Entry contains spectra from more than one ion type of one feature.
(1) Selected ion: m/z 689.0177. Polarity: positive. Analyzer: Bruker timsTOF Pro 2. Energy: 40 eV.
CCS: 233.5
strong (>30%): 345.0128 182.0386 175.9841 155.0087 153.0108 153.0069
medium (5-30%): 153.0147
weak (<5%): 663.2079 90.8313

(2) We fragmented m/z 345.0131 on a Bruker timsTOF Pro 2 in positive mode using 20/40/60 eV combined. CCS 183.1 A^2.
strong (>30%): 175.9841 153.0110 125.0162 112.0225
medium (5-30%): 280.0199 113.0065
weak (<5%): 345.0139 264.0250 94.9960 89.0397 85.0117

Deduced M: 344.0052 from 689.0177 as [2M+H]+; 344.0058 from 345.0131 as [M+H]+.
- Suggest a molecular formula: C13H13ClN2O3S2
- For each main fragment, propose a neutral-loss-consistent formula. from the [M+H]+ precursor, 175.9841 C5H6NO2S2+; 112.0225 C5H6NS+; 85.0117 C4H5S+
- Inferred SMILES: Cc1c(Cl)cccc1C(=O)NCc1ccc(S(N)(=O)=O)s1
- So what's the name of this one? 3-chloro-2-methyl-N-[(5-sulfamoylthiophen-2-yl)methyl]benzamide
